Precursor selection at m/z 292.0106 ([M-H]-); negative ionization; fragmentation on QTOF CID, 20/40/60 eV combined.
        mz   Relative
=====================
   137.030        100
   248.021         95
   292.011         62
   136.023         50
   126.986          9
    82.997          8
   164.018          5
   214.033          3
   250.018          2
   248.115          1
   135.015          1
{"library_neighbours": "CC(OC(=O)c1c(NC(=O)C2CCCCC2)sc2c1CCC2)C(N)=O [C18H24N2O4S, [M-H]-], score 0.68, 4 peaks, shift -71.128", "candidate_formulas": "C13H11NO3S2 (-0.5 ppm), C6H13Cl2N3O6 (-0.9 ppm), C12H8ClN3O4 (-8.4 ppm); 55 CHNOPSFCl formulas within 10 ppm", "formula": "C13H11NO3S2", "neutral_losses": "CO2 (carbon dioxide) to 248.021", "groups": "carboxylic acid; amide; thiophene", "name": "2-(thiophene-3-amido)-4H,5H,6H-cyclopenta[b]thiophene-3-carboxylic acid", "smiles": "O=C(Nc1sc2c(c1C(=O)O)CCC2)c1ccsc1"}
